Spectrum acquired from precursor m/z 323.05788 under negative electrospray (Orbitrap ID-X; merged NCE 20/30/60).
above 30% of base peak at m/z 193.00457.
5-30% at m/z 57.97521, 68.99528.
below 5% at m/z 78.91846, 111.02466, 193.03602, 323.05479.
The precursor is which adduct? [M-H]-. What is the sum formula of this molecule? C14H11F3N4S. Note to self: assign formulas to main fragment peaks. 193.00457 C6H4F3N2S-, 68.99528 CF3-. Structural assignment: Cc1cc(C(F)(F)F)nc(SCc2nc3ccccc3[nH]2)n1.
